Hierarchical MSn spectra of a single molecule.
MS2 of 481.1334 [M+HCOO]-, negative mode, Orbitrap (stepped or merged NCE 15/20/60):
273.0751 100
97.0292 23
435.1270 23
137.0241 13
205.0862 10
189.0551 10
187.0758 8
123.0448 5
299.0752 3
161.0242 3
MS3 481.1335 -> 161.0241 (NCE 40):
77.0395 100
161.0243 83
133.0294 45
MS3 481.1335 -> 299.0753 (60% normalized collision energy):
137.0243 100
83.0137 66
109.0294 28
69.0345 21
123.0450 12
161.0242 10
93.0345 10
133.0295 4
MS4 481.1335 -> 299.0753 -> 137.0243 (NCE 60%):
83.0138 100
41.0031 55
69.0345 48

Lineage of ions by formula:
C22H25O12- -(C13H20O9)-> C9H5O3-
C22H25O12- -(C9H10O4)-> C13H15O8- -(C6H10O5)-> C7H5O3-
Q: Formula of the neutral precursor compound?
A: C21H24O10
Q: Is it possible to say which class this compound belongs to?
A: Flavonoid glycosides
Q: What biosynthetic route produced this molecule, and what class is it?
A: Shikimates and Phenylpropanoids; Flavonoids
Q: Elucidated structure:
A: c1c(OC2OC(CO)C(O)C(O)C2O)cc2c(c1O)CC(O)C(c1ccc(O)cc1)O2
Q: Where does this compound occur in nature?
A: Wisteria floribunda
